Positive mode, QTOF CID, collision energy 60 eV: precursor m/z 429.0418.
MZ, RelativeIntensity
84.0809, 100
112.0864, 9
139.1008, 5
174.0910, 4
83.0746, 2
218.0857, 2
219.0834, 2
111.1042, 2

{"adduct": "[M+Na]+", "formula": "C16H20Cl2N2O4S", "precursor_ion": "C16H20Cl2N2NaO4S+", "diagnostic_ions": "84.0809 = tetrahydropyridinium (piperidine type)", "groups": "amide, sulfone, benzene ring, piperidine, aryl chloride", "name": "N-(3,4-dichlorophenyl)-1-(2-methanesulfonylpropanoyl)piperidine-2-carboxamide", "smiles": "CC(C(=O)N1CCCCC1C(=O)Nc1ccc(Cl)c(Cl)c1)S(C)(=O)=O"}
